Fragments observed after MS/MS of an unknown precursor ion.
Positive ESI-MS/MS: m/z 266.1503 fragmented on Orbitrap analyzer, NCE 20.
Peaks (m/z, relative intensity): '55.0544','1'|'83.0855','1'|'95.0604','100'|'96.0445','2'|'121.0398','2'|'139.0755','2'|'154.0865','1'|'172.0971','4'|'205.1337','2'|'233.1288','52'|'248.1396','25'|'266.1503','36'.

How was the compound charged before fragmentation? [M+H]+. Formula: C13H19N3O3. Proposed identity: pyroxamide. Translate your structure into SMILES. O=C(CCCCCCC(=O)Nc1cccnc1)NO.
